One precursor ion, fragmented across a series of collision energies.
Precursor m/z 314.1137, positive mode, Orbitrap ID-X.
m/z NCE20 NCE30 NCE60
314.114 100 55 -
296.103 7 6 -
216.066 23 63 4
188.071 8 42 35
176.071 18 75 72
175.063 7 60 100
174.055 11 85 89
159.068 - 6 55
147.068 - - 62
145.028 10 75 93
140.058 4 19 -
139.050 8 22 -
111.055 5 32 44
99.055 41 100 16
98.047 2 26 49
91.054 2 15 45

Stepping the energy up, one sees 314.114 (C16H16N3O4+) lose its lead to 175.063 (C10H9NO2+).
Question: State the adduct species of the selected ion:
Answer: [M+H]+
Question: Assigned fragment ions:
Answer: 216.066 C12H10NO3+, 188.071 C11H10NO2+, 176.071 C10H10NO2+, 175.063 C10H9NO2+, 174.055 C10H8NO2+, 159.068 C10H9NO+, 147.068 C9H9NO+, 145.028 C9H5O2+
Question: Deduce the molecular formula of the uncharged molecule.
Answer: C16H15N3O4
Question: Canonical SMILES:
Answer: Cc1cc(NC(=O)COc2cccc3c(=O)n(C)ccc23)no1
